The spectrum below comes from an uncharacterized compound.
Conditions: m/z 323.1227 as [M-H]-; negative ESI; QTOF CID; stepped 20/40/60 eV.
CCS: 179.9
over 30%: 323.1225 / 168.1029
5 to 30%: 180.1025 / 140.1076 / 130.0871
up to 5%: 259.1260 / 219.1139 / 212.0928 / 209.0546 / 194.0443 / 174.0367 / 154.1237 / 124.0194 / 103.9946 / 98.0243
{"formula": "C13H19F3N2O4", "groups": "carboxylic acid; amide; lactam; trifluoromethyl", "smiles": "CC(C)CC(NC(=O)C1CC(=O)N(CC(F)(F)F)C1)C(=O)O"}
